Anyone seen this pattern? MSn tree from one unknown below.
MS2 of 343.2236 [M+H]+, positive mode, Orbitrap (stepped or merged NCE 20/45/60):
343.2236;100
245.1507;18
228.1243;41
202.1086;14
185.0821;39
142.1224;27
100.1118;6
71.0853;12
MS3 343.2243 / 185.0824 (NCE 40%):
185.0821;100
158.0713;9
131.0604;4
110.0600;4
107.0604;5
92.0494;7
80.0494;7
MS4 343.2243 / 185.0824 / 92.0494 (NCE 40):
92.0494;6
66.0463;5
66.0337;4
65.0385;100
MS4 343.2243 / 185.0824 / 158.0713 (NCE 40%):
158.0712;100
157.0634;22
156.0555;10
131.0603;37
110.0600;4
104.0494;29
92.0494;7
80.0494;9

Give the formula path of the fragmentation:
C18H27N6O+, minus C8H18N2O gives C10H9N4+, minus C4H3N3 gives C6H6N+
C18H27N6O+, minus C8H18N2O gives C10H9N4+, minus CHN gives C9H8N3+
FORMULA	C18H26N6O
SMILES	c1(C)cccc(Nc2ccc(NCCNC(=O)C(CC)CC)nn2)n1
